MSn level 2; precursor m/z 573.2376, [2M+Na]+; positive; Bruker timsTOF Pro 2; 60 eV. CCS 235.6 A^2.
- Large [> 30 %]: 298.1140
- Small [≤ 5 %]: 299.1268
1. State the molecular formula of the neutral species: C12H16F3N3O
